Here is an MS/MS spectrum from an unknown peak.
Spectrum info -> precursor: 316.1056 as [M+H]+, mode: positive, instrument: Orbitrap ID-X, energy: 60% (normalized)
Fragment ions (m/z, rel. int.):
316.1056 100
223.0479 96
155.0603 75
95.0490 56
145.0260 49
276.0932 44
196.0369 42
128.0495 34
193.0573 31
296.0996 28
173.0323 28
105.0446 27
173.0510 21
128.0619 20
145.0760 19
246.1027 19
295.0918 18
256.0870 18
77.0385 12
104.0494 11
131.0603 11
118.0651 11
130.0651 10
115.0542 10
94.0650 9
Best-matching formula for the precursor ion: C17H13F3N3+. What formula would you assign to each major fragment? 296.0996 C17H12F2N3+; 295.0918 C17H11F2N3+; 276.0932 C17H11FN3+; 256.0870 C17H10N3+; 246.1027 C16H12N3+; 223.0479 C11H6F3N2+; 155.0603 C10H7N2+; 145.0260 C7H4F3+. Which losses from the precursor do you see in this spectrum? FH (hydrogen fluoride) to 296.0996. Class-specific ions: 77.0385 = phenyl. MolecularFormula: C17H12F3N3. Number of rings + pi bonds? 12. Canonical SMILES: FC(F)(F)c1cccc(Nc2ccc(-c3ccccc3)nn2)c1.
